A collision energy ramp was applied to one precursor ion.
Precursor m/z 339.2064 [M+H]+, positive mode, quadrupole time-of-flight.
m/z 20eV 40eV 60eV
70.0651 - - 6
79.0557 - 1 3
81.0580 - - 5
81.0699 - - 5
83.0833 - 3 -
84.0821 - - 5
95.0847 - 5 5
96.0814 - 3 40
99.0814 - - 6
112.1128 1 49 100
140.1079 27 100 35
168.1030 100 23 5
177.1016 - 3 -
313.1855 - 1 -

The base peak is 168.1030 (C9H14NO2+) when the collision energy is low and 112.1128 (C7H14N+) when it is high.
fragments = 168.1030 C9H14NO2+, 140.1079 C8H14NO+, 112.1128 C7H14N+, 96.0814 C6H10N+
formula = C21H26N2O2
smiles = C1CCCCCC(=O)N1CC(=O)NCCc1ccc2ccccc2c1
name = N-[2-(naphthalen-2-yl)ethyl]-2-(2-oxoazocan-1-yl)acetamide
